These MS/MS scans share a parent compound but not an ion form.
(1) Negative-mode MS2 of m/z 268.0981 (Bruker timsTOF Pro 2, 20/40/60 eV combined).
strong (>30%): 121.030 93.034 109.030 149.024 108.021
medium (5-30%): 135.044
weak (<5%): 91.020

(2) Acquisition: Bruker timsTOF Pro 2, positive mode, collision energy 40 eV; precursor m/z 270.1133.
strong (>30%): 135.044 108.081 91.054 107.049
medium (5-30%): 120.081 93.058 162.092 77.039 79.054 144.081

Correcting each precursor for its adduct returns 269.1054 from 268.0981 as [M-H]-, 269.1060 from 270.1133 as [M+H]+.
{"formula": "C16H15NO3", "fragments": "from the [M+H]+ precursor, 135.044 C8H7O2+; 120.081 C8H10N+; 108.081 C7H10N+; 107.049 C7H7O+; 91.054 C7H7+", "smiles": "Cc1cccc(NC(=O)C2COc3ccccc3O2)c1"}
